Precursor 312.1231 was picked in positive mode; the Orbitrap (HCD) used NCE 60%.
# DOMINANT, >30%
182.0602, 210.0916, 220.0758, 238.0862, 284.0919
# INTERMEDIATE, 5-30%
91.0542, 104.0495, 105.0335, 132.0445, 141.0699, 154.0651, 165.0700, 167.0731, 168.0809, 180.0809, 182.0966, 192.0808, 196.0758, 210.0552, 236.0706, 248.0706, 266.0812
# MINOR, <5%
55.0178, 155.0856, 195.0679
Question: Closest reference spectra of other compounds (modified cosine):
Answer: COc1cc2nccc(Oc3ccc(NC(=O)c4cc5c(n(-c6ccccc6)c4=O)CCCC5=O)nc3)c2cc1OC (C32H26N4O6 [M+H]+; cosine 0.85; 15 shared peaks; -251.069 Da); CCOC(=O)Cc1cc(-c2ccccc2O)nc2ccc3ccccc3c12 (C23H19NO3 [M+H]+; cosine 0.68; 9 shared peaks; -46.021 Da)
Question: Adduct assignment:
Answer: [M+H]+
Question: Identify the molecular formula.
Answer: C18H17NO4
Question: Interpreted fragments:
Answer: 284.0919 C16H14NO4+; 238.0862 C15H12NO2+; 182.0602 C12H8NO+
Question: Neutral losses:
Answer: C2H4 (ethylene) to 284.0919
Question: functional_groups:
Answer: ester; ketone; benzene ring; pyridine
Question: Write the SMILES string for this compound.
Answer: CCOC(=O)c1cc2c(n(-c3ccccc3)c1=O)CCCC2=O
